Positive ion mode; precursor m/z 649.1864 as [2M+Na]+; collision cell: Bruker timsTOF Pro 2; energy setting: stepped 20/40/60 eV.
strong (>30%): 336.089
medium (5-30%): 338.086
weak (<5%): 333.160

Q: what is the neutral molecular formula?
C14H17ClFN3O2
Which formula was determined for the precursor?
C28H34Cl2F2N6NaO4+
Unsaturation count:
7
